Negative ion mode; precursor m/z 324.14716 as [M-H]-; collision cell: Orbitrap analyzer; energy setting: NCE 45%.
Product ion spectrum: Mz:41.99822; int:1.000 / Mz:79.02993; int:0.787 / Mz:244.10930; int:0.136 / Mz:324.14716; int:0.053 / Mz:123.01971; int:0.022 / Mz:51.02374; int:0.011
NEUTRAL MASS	325.1539
FORMULA	C17H19N5O2
PRECURSOR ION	C17H18N5O2-
FRAGMENTS	244.10930 C13H14N3O2-, 79.02993 C4H3N2-, 41.99822 CNO-
GROUPS	amide; aniline nitrogen; benzene ring; piperidine
SMILES	NC(=O)c1ccc(N2CCCCC2)c(NC(=O)c2ccnnc2)c1
